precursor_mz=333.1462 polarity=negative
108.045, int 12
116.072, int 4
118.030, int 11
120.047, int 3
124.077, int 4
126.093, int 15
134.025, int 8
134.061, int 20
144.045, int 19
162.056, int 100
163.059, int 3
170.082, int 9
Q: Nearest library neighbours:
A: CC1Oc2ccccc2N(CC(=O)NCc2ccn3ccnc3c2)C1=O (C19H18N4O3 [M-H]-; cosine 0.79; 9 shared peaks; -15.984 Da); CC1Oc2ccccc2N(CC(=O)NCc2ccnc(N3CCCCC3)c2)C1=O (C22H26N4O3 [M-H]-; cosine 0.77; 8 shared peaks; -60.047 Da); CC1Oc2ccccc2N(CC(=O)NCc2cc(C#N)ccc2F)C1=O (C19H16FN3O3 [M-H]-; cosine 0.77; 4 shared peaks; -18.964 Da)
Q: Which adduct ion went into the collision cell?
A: [M-H]-
Q: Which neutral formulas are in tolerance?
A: C8H24F2N8S2 (+0.4 ppm), C17H22N2O5 (+1.8 ppm), C14H26ClF3O3 (+3.6 ppm), C13H23F5N2S (+9.8 ppm); 49 CHNOPSFCl formulas within 10 ppm
Q: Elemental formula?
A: C17H22N2O5
Q: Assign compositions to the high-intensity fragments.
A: 162.056 C9H8NO2-; 144.045 C9H6NO-; 134.061 C8H8NO-; 126.093 C7H12NO-; 108.045 C6H6NO-
Q: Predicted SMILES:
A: C(CN1C(=O)C(C)Oc2ccccc21)C(=O)NC(C(=O)O)C(C)C
Q: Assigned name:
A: 3-methyl-2-[3-(2-methyl-3-oxo-3,4-dihydro-2H-1,4-benzoxazin-4-yl)propanamido]butanoic acid
Q: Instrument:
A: Bruker timsTOF Pro 2
Q: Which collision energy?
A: 40 eV
Q: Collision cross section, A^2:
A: 178.0
